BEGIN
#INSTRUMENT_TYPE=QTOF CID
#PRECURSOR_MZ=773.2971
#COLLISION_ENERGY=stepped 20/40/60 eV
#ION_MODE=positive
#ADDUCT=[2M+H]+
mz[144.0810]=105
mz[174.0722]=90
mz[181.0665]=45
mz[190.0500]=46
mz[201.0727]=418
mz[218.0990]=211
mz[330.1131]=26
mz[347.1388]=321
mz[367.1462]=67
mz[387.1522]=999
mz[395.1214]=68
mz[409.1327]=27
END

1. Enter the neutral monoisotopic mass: 386.1442
2. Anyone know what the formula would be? C21H20F2N2O3
3. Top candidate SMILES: COc1cc(CCNC(=O)Nc2cccc3ccccc23)ccc1OC(F)F
4. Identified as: 3-{2-[4-(difluoromethoxy)-3-methoxyphenyl]ethyl}-1-(naphthalen-1-yl)urea
